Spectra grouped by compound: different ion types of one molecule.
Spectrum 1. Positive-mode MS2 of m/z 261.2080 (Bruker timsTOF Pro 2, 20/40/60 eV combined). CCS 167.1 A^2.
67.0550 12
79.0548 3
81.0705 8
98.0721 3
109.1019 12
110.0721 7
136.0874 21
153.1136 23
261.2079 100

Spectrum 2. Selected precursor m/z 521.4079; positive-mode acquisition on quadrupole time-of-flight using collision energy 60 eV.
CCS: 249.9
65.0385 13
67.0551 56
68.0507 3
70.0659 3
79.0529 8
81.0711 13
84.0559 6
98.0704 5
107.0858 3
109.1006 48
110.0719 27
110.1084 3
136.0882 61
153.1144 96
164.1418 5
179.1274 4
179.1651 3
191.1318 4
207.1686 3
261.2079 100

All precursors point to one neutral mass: 260.2007 from 261.2080 as [M+H]+, 260.2003 from 521.4079 as [2M+H]+.
Question: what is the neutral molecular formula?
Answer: C15H24N4
Question: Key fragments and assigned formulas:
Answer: from the [2M+H]+ precursor, 261.2079 C15H25N4+, 153.1144 C7H13N4+, 136.0882 C7H10N3+, 109.1006 C8H13+, 67.0551 C5H7+
Question: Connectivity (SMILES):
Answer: Cc1nnc2n1CC(NC(C)C1CC1C1CC1)CC2
